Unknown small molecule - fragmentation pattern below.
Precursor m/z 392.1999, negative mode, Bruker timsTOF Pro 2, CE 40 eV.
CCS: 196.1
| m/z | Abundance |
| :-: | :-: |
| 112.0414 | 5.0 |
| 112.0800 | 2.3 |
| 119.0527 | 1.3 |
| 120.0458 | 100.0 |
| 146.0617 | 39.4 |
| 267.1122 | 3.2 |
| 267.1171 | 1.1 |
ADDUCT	[M-H]-
FORMULA	C23H27N3O3
SMILES	O=C(CC(NC(=O)c1ccccc1)c1ccccc1)NCCC(=O)N1CCCC1
